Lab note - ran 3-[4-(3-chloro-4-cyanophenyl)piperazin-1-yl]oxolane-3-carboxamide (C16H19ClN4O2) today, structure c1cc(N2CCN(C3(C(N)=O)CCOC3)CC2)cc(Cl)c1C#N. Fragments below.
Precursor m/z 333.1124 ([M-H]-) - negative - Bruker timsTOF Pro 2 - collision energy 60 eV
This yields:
M/Z       Height    ion
=============================
88.019    0.08      C6H2N-
115.030   1.00      C7H3N2-
117.045   0.04      C7H5N2-
150.014   0.07      C8H5ClN-
151.007   0.69      C7H4ClN2-
155.081   0.03      C7H11N2O2-
165.021   0.03
177.022   0.05      C9H6ClN2-
